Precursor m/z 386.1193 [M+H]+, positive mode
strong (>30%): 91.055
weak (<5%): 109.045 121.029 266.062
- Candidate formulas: C15H19N3O9 (-0.3 ppm), C16H18ClF2N5O2 (+0.8 ppm), C12H23ClF3NO7 (+1.3 ppm), C24H16FNO3 (+1.6 ppm); 129 CHNOPSFCl formulas within 10 ppm
- Candidate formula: C24H16FNO3
- Structure, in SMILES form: c12ccccc1c(=O)c1c(o2)C(=O)N(Cc2ccccc2)C1c1ccc(F)cc1
- Compound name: 2-benzyl-1-(4-fluorophenyl)-1H,2H,3H,9H-chromeno[2,3-c]pyrrole-3,9-dione
- Instrument: Bruker timsTOF Pro 2
- Which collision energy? 60 eV
- CCS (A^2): 189.2
